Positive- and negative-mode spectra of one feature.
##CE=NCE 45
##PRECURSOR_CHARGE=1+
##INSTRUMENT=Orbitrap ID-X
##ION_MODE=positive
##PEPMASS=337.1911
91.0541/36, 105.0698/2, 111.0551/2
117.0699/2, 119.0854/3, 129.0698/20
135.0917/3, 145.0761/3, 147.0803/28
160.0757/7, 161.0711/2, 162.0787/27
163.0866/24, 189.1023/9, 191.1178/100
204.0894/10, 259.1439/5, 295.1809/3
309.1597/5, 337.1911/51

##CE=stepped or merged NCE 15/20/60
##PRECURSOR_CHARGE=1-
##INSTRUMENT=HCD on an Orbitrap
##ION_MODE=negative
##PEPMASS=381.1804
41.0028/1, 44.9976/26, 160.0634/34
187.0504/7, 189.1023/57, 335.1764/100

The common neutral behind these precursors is 336.1838 from 337.1911 as [M+H]+; 336.1822 from 381.1804 as [M+HCOO]-.
Formula: C21H24N2O2
Fragments: from the [M+HCOO]- precursor, 335.1764 C21H23N2O2-, 189.1023 C11H13N2O-, 187.0504 C10H7N2O2-, 160.0634 C9H8N2O-
Smiles: CCN1C(=O)CCc2cc(NC(=O)CCCc3ccccc3)ccc21
